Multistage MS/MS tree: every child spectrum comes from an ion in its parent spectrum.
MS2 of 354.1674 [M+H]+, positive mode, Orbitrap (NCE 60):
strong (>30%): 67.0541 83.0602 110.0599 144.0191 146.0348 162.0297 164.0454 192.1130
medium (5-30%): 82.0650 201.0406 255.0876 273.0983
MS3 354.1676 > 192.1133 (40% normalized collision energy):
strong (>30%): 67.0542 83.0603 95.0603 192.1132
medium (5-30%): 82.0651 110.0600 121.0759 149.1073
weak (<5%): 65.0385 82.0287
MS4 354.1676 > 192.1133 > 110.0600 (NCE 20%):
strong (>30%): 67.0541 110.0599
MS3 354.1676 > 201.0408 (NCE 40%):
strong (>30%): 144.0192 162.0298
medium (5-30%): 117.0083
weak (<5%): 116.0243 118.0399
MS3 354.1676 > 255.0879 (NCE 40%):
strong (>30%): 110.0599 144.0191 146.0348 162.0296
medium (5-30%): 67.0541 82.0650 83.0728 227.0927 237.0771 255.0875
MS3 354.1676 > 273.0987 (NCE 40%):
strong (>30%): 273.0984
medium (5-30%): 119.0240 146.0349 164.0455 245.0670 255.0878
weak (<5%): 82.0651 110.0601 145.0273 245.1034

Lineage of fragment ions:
C17H20N7O2+ -(C7H6N4O)-> C10H14N3O+ -(C4H6N2)-> C6H8NO+
C17H20N7O2+ -(C8H15N3)-> C9H5N4O2+
C17H20N7O2+ -(C4H9N3)-> C13H11N4O2+
Q: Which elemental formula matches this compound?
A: C17H19N7O2
Q: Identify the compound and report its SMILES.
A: Cc1cnn(C2CCCN(C(=O)c3ccnc4c(C(N)=O)cnn34)C2)c1
